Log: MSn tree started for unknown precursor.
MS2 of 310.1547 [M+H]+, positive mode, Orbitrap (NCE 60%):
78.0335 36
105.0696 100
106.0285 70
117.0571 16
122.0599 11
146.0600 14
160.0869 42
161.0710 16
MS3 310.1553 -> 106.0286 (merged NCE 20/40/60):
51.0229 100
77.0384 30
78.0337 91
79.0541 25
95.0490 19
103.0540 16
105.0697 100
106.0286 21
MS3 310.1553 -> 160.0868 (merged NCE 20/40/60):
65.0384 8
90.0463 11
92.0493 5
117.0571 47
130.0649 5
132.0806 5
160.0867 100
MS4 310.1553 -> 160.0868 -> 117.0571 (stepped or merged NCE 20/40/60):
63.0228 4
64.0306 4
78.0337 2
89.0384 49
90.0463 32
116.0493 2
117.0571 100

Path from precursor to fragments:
C18H20N3O2+ -(C12H16N2O)-> C6H4NO+
C18H20N3O2+ -(C9H10O2)-> C9H10N3+ -(CH3N2)-> C8H7N+
1. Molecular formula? C18H19N3O2
2. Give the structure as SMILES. CC1=NN(C(=O)Cc2ccc(C)cc2)C(O)(c2cccnc2)C1
